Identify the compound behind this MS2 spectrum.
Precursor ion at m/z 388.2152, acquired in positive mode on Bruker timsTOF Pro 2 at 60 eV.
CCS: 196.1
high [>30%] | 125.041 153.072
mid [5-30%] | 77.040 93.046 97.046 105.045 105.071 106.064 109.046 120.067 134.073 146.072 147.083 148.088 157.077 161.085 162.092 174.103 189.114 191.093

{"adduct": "[M+H]+", "neutral_mass": "387.2071", "precursor_ion": "C20H27FN5O2+", "fragments": "153.072 C9H10FO+, 125.041 C7H6FO+, 97.046 C6H6F+", "diagnostic_ions": "109.046 = fluorobenzyl", "formula": "C20H26FN5O2", "rdbe": "10", "groups": "amide; secondary amine; aniline nitrogen; benzene ring; pyrrolidine; pyrimidine; aryl fluoride", "smiles": "CCOc1cc(F)cc(CNC2CCN(c3nc(C(N)=O)nc(C)c3C)C2)c1"}
